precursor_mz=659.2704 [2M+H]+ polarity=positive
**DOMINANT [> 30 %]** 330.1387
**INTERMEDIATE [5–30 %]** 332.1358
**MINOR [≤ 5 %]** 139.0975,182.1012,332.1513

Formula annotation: C16H19N5OS. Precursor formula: C32H39N10O2S2+. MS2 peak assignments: 330.1387 C16H20N5OS+. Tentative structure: O=C(NCc1nnc2n1CCC2)NC1CCSc2ccccc21. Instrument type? Bruker timsTOF Pro 2. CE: 20 eV. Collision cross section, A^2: 242.0.
